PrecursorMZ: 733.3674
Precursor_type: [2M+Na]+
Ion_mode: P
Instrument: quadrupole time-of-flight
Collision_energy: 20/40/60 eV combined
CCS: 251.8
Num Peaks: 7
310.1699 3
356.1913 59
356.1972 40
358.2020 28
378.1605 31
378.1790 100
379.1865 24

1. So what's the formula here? C20H25N3O3
2. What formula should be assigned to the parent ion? C40H50N6NaO6+
